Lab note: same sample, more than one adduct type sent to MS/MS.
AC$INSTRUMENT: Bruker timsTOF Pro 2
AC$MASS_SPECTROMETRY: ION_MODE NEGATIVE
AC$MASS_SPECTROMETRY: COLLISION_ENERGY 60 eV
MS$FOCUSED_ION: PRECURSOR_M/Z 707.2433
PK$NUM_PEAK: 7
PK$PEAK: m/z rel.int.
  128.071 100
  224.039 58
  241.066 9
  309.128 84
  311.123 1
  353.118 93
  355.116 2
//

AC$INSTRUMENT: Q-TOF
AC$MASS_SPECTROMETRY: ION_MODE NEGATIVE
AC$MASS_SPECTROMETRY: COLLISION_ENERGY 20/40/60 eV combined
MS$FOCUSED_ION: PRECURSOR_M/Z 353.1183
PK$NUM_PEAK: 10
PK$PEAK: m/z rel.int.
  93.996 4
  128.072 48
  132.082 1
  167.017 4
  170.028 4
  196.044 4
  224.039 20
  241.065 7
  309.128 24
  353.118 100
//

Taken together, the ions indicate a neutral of 354.1253 from 707.2433 as [2M-H]-, 354.1256 from 353.1183 as [M-H]-.
- Top-ranked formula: C16H22N2O5S
- Which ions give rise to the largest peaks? from the [2M-H]- precursor, 241.066 C10H13N2O3S-; 224.039 C10H10NO3S-; 128.071 C6H10NO2-
- Suggested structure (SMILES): CNS(=O)(=O)c1ccc(CCC(=O)N2CCCC(C(=O)O)C2)cc1
